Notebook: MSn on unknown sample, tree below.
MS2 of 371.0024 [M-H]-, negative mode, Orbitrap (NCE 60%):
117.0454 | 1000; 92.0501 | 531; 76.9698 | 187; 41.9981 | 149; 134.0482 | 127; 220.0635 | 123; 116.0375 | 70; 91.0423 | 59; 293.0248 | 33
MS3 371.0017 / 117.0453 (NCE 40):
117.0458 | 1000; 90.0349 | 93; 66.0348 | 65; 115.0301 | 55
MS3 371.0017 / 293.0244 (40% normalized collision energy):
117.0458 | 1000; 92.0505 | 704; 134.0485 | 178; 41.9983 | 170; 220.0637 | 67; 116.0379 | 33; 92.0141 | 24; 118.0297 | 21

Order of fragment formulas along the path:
C15H13Cl2N2O3S-, minus C8H8Cl2O3S gives C7H5N2-
C15H13Cl2N2O3S-, minus CH2O2S gives C14H11Cl2N2O-
1. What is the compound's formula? C15H14Cl2N2O3S
2. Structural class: Benzene and substituted derivatives / Benzoic acids and derivatives
3. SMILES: CS(=O)(=O)Nc1ccc(C(=O)NCc2ccc(Cl)cc2Cl)cc1
